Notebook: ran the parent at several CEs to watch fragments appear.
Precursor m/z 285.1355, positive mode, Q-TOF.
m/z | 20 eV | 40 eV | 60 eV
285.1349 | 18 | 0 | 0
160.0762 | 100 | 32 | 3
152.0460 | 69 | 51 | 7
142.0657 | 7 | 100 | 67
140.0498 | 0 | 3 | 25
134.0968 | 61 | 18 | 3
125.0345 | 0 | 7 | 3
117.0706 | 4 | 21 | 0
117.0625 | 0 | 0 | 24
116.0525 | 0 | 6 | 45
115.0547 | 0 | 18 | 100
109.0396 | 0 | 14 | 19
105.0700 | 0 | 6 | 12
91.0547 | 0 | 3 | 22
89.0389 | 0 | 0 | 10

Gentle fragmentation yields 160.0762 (C10H10NO+) as the main ion, while stronger fragmentation makes 115.0547 (C9H7+) the main ion.
Adduct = [M+H]+
Fragments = 160.0762 C10H10NO+, 152.0460 C6H6N3O2+, 142.0657 C10H8N+, 140.0498 C10H6N+, 134.0968 C9H12N+, 117.0706 C9H9+, 115.0547 C9H7+, 109.0396 C5H5N2O+
Formula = C15H16N4O2
Smiles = Cn1ccnc(NC(=O)N2CCc3ccccc3C2)c1=O
Name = N-(4-methyl-3-oxo-3,4-dihydropyrazin-2-yl)-1,2,3,4-tetrahydroisoquinoline-2-carboxamide
